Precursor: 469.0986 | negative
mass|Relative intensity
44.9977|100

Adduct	[M+HCOO]-
Formula	C20H19ClF2N2O4
Smiles	O=C(c1ccccc1OC(F)F)N1CCN(C(=O)C(O)c2ccccc2Cl)CC1
Instrument	Orbitrap ID-X
Collision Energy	NCE 15/20/60 merged
